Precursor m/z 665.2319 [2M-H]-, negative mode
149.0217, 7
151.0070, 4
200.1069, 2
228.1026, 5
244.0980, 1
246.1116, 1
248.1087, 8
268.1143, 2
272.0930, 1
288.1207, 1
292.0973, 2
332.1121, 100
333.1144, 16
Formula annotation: C15H18F3NO4
Give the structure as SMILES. Cc1occ(C(F)(F)F)c1C(=O)N1CCCC(CC(=O)O)CC1
MS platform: Bruker timsTOF Pro 2
CE: stepped 20/40/60 eV
CCS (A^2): 251.2
